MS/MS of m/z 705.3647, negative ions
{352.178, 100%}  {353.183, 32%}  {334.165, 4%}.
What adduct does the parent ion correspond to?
[2M-H]-
Suggest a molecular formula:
C19H23N5O2
Annotate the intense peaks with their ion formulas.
352.178 C19H22N5O2-
MS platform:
Bruker timsTOF Pro 2
Energy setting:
40 eV
CCS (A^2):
257.7
